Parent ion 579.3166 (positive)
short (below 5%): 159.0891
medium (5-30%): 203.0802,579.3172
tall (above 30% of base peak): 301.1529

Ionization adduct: [2M+Na]+
Monoisotopic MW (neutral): 278.1630
Empirical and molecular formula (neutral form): C15H22N2O3
Which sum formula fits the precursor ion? C30H44N4NaO6+
Label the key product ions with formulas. 301.1529 C15H22N2NaO3+; 203.0802 C9H12N2NaO2+; 159.0891 C8H12N2Na+
Unsaturation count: 6
Identify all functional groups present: ester; imidazole
SMILES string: Cc1nc(C(=O)OCC2CCCCO2)c2n1CCCC2
Which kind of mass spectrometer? Bruker timsTOF Pro 2
Which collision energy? stepped 20/40/60 eV
CCS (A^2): 238.8
